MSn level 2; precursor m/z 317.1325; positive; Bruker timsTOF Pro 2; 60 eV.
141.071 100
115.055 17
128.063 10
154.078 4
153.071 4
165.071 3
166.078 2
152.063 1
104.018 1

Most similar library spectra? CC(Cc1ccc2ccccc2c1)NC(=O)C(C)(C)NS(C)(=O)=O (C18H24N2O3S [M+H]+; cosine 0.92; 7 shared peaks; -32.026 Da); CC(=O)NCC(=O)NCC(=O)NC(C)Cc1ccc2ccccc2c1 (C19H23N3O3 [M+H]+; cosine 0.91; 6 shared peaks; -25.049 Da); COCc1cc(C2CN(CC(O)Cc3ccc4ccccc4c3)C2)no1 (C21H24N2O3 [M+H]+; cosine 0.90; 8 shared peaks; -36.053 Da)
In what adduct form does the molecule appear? [M+H]+
Anyone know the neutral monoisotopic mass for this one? 316.1245
Candidate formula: C17H20N2O2S
Putative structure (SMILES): CC(Cc1ccc2ccccc2c1)NC(=O)CSCC(N)=O
